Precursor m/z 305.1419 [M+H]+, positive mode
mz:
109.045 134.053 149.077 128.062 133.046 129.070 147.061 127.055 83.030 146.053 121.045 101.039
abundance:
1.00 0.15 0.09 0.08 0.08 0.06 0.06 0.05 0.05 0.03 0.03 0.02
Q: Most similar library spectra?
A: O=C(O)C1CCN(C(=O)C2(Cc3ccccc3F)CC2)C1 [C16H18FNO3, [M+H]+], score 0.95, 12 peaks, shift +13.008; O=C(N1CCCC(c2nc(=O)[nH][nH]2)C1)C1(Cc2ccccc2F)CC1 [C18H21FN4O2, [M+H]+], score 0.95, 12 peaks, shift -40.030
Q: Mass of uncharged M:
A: 304.1336
Q: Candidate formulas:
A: C15H17FN4O2 (+3.5 ppm), C18H16N4O (+7.3 ppm), C8H14F2N10O (+8.6 ppm); 35 CHNOPSFCl formulas within 10 ppm
Q: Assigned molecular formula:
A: C15H17FN4O2
Q: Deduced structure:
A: Cc1nonc1CNC(=O)N1CCCC1c1cccc(F)c1
Q: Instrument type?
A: Bruker timsTOF Pro 2
Q: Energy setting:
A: 60 eV
Q: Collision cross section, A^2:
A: 166.7
